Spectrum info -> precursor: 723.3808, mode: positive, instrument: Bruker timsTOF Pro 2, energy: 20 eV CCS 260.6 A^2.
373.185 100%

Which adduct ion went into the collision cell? [2M+Na]+. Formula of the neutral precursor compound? C17H26N4O4.
